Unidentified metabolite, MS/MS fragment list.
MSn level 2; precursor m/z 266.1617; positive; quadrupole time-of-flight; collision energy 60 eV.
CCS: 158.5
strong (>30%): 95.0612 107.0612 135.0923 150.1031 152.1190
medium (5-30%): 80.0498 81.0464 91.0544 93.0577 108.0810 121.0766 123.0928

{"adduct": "[M+H]+", "neutral_mass": "265.1539", "precursor_ion": "C12H20N5O2+", "fragments": "152.1190 C8H14N3+, 150.1031 C8H12N3+, 135.0923 C8H11N2+, 121.0766 C7H9N2+, 107.0612 C6H7N2+, 95.0612 C5H7N2+, 81.0464 C4H5N2+, 80.0498 C5H6N+", "formula": "C12H19N5O2", "rdbe": "6", "groups": "amide; urea; piperidine; imidazole", "smiles": "CNC(=O)NCC(=O)N1CCC(c2cnc[nH]2)CC1"}
